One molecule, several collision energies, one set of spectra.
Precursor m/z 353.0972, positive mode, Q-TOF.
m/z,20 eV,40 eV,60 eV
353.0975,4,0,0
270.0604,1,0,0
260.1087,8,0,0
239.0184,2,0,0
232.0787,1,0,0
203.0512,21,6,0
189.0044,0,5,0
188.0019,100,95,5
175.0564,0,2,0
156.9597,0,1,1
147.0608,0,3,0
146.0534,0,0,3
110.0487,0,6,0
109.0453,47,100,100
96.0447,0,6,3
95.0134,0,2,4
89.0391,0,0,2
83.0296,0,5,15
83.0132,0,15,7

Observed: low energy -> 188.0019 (C6H6NO4S+) base peak; high energy -> 109.0453 (C7H6F+) base peak.
1. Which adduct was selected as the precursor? [M+H]+
2. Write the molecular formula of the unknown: C16H17FN2O4S
3. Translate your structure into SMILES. CNS(=O)(=O)c1cc(C(=O)N(Cc2cccc(F)c2)C2CC2)co1
